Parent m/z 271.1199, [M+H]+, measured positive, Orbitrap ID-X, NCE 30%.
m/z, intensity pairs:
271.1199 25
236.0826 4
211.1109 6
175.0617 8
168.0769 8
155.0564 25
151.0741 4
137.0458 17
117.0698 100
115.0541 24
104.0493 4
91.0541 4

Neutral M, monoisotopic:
270.1117
Based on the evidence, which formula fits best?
C14H14N4O2
SMILES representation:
O=C(NO)c1cnc(NC2(c3ccccc3)CC2)nc1
